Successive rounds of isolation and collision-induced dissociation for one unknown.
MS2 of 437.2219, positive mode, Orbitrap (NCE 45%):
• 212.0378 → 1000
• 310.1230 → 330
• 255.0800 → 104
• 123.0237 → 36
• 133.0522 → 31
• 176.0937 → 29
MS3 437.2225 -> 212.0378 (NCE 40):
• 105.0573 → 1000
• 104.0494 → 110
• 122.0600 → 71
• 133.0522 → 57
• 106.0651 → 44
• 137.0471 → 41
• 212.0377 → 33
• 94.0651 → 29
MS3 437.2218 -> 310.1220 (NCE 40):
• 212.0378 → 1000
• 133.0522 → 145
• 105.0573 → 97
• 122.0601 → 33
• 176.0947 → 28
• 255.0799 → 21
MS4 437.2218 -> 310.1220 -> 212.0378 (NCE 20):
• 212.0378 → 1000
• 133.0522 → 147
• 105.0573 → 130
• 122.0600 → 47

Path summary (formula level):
C21H33N4O4S+ -(C12H23N3O)-> C9H10NO3S+
C21H33N4O4S+ -(C7H13NO)-> C14H20N3O3S+ -(C5H10N2)-> C9H10NO3S+
Adduct	[M+H]+
Formula	C21H32N4O4S
Smiles	Cc1ccc(C(=O)N2CCN(CC(=O)N3CCCCCC3)CC2)cc1NS(C)(=O)=O
